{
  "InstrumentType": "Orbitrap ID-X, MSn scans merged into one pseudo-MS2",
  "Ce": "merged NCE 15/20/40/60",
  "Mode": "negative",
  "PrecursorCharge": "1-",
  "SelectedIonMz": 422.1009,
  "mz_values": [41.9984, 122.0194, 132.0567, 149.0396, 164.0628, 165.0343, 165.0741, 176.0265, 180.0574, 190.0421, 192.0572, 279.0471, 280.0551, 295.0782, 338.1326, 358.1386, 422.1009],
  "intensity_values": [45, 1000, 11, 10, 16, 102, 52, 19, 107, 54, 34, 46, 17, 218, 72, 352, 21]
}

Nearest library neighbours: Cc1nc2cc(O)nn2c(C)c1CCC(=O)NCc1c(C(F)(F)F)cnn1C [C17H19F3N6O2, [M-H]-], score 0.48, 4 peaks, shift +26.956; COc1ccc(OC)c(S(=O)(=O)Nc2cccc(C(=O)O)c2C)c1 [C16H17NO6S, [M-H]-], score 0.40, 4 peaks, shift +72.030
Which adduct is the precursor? [M-H]-
Provide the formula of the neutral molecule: C19H22FN3O3S2
Key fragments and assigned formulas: 358.1386 C19H21FN3OS-, 338.1326 C19H20N3OS-, 165.0741 C10H13S-, 41.9984 CNO-
List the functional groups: amide, aniline nitrogen, sulfonamide, thioether, benzene ring, aryl fluoride
Annotation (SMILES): CC(C)Sc1ccc(CC(=O)Nc2cc3c(cc2F)N(C)S(=O)(=O)N3C)cc1
